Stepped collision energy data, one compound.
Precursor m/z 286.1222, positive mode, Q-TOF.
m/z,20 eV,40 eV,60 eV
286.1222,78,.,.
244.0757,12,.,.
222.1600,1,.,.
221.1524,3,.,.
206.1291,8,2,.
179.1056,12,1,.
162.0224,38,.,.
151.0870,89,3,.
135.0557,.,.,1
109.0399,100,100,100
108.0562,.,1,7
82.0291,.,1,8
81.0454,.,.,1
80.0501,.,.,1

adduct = [M+H]+
formula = C12H19N3O3S
smiles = c1(C(=O)N(C)C2CS(=O)(=O)C2)cnn(C(C)C)c1C
